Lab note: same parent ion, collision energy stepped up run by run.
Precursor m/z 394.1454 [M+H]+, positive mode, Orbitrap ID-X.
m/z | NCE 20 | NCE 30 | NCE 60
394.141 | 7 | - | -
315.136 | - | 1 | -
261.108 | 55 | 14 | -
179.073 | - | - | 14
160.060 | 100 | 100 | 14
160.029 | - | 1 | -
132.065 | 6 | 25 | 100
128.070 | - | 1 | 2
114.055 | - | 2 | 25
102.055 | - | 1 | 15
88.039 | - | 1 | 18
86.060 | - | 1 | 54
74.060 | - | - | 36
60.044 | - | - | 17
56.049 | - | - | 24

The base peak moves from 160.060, C6H10NO4+, at the lowest energy to 132.065, C5H10NO3+, at the highest.
Question: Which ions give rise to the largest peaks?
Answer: 261.108 C10H17N2O6+; 160.060 C6H10NO4+; 132.065 C5H10NO3+; 114.055 C5H8NO2+; 102.055 C4H8NO2+; 88.039 C3H6NO2+; 86.060 C4H8NO+; 74.060 C3H8NO+
Question: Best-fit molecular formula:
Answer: C14H23N3O10
Question: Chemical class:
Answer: Carboxylic acids and derivatives / Pentacarboxylic acids and derivatives
Question: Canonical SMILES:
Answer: C(CN(CC(=O)O)CC(=O)O)N(CCN(CC(=O)O)CC(=O)O)CC(=O)O
Question: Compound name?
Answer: Pentetic acid
